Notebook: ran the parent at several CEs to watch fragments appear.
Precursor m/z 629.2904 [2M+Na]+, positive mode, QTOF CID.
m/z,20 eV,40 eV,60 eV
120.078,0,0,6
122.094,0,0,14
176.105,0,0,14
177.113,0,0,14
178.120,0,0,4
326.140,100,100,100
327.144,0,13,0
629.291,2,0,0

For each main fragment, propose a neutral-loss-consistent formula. 326.140 C14H25NNaO4S+, 176.105 C9H15NNaO+, 122.094 C6H13NNa+. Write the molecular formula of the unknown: C14H25NO4S. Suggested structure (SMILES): CC1OCCC1S(=O)(=O)C(C)C(=O)N1CCCCCC1.
